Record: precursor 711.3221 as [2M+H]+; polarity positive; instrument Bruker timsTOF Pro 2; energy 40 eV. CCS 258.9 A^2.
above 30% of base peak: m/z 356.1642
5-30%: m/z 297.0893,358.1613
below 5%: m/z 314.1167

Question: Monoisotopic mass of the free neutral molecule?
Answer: 355.1566
Question: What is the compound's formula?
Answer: C16H25N3O4S
Question: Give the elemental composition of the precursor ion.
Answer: C32H51N6O8S2+
Question: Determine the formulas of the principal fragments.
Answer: 314.1167 C13H20N3O4S+, 297.0893 C13H17N2O4S+
Question: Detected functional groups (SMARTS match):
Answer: amide; tertiary amine; sulfonamide; benzene ring; piperazine
Question: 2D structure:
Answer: CC(C)NS(=O)(=O)c1ccc(OCC(=O)N2CCN(C)CC2)cc1
Question: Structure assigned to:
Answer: 4-[2-(4-methylpiperazin-1-yl)-2-oxoethoxy]-N-(propan-2-yl)benzene-1-sulfonamide
